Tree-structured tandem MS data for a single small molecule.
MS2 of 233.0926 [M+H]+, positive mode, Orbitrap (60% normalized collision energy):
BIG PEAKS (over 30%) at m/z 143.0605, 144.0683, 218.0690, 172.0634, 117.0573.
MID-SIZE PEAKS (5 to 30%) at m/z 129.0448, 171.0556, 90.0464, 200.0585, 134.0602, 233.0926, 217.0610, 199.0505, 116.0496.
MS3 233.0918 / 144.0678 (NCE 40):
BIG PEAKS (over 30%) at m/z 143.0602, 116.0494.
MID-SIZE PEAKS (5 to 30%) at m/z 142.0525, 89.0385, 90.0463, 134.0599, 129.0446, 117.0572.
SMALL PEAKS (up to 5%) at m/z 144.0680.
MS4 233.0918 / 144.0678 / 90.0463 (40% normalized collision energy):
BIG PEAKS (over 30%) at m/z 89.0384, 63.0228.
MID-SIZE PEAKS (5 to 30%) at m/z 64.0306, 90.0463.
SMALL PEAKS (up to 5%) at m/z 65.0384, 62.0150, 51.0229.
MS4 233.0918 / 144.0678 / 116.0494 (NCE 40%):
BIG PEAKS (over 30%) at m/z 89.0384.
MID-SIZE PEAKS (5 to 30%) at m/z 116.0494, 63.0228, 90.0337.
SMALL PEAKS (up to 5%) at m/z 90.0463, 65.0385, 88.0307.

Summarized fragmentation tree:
C12H13N2O3+, minus C3H5O3 gives C9H8N2+, minus C2H2N2 gives C7H6+
C12H13N2O3+, minus C3H5O3 gives C9H8N2+, minus CH2N gives C8H6N+
Q: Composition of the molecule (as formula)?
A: C12H12N2O3
Q: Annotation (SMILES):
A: COc1ccc(C)cc1-n1cnc(C(=O)O)c1
Q: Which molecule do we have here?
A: 1-(2-methoxy-5-methylphenyl)-1H-imidazole-4-carboxylic acid
